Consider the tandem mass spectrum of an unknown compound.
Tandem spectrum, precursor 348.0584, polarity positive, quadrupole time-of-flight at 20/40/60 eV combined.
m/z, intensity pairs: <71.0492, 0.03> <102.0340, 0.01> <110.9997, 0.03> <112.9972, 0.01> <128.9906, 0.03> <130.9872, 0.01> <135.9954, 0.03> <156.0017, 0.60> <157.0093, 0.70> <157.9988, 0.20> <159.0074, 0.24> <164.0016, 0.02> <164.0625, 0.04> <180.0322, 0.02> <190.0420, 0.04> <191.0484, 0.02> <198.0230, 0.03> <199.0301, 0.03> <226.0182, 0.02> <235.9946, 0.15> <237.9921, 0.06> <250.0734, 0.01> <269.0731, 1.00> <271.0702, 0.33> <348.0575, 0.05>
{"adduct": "[M+H]+", "formula": "C13H15ClFN3O3S", "smiles": "CCCc1nc(CN(c2ccc(Cl)cc2F)S(C)(=O)=O)no1"}
